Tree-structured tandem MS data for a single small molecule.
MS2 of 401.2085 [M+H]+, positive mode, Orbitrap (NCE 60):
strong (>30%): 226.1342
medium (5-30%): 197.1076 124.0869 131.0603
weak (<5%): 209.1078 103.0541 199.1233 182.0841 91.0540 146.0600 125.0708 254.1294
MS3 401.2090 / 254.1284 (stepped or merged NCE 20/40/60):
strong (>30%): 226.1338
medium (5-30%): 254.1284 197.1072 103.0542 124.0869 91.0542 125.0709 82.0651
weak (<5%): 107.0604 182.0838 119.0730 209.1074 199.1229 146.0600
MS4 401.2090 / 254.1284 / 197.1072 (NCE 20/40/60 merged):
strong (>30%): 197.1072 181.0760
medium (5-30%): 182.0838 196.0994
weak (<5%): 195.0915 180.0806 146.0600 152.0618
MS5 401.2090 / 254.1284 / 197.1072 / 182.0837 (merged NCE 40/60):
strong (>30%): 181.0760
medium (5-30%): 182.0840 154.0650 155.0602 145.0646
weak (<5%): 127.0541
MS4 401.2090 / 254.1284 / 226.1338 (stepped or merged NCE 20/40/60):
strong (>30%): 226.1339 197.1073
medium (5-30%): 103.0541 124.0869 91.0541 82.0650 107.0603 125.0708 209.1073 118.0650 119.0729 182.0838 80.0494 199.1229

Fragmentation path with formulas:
C23H25N6O+, minus C8H9N3 gives C15H16N3O+, minus C2H3NO gives C13H13N2+, minus CH3 gives C12H10N2+
C23H25N6O+, minus C8H9N3 gives C15H16N3O+, minus CO gives C14H16N3+
What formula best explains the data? C23H24N6O. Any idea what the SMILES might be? Cc1cc(C)nc(NC(Cc2ccccc2)C(=O)NCc2nc3ccccc3[nH]2)n1.
